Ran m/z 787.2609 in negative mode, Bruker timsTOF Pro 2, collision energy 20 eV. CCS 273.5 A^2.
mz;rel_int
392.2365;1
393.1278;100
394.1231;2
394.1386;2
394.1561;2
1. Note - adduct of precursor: [2M-H]-
2. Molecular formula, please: C22H22N2O3S
3. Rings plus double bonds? 13
